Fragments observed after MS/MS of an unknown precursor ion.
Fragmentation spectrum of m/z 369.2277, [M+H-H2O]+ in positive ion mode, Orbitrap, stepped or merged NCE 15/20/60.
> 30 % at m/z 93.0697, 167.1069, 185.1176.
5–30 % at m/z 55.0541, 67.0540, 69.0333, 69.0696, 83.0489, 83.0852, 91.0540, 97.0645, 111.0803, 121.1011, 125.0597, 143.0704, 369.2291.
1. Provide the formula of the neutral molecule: C20H34O7
2. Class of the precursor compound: Dicarboxylic acids and derivatives
3. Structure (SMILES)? CC(O)CC1CCC(C(C)C(=O)OC(C)CC2CCC(C(C)C(=O)O)O2)O1
